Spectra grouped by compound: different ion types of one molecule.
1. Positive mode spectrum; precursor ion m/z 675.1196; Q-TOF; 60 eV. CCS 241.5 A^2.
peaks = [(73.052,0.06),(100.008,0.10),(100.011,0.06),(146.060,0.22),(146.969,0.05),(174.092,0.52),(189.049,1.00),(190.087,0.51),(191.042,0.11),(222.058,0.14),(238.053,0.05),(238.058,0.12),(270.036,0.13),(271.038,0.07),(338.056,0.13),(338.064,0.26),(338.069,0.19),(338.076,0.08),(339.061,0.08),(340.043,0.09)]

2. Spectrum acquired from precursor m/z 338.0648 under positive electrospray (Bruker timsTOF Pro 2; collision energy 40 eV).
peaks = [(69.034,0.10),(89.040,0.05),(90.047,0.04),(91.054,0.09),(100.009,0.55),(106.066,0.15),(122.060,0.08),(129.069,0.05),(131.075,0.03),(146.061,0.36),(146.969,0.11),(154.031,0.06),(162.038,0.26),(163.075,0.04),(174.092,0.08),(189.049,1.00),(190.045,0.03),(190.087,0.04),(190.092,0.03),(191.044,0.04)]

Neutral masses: 337.0562 from 675.1196 as [2M+H]+; 337.0575 from 338.0648 as [M+H]+.
{"formula": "C14H15N3O3S2", "fragments": "from the [2M+H]+ precursor, 270.036 C10H12N3O2S2+, 222.058 C11H12NO2S+, 174.092 C11H12NO+, 146.969 C3H3N2OS2+, 146.060 C9H8NO+", "smiles": "O=C(NCc1ccc(S(=O)(=O)Nc2nccs2)cc1)C1CC1"}
